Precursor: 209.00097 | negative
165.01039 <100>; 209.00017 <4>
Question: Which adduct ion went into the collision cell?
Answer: [M-H]-
Question: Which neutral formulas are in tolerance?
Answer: C8H9ClF2S (+0.4 ppm), C10H7ClO3 (-0.6 ppm), C5H8Cl2N4O (+3.5 ppm); 8 CHNOPSFCl formulas within 5 ppm
Question: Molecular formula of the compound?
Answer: C10H7ClO3
Question: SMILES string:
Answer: O=C(O)C1=Cc2cc(Cl)ccc2OC1
Question: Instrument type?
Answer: Orbitrap ID-X
Question: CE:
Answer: NCE 20%
